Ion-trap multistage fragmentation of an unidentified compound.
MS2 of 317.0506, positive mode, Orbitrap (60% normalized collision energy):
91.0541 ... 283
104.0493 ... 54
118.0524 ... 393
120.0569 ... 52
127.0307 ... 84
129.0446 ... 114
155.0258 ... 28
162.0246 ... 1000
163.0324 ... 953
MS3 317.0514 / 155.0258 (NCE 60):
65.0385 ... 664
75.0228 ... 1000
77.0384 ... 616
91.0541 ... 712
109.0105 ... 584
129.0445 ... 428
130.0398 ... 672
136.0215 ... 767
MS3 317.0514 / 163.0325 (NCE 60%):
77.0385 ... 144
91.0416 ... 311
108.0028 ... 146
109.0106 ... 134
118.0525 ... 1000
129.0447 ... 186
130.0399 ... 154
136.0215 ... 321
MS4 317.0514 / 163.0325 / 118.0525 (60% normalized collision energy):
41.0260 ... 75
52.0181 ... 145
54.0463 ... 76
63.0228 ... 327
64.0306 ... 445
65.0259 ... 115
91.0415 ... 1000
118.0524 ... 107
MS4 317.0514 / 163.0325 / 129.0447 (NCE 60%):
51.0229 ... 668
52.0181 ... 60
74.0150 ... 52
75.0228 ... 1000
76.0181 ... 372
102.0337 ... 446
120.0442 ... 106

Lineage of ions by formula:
C16H14ClN2OS+, minus C8H6N2S gives C8H8ClO+
C16H14ClN2OS+, minus C8H7ClO gives C8H7N2S+, minus CHS gives C7H6N2+
C16H14ClN2OS+, minus C8H7ClO gives C8H7N2S+, minus H2S gives C8H5N2+
ADDUCT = [M+H]+
FORMULA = C16H13ClN2OS
SMILES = Clc1ccc(OCCSc2ncnc3ccccc23)cc1
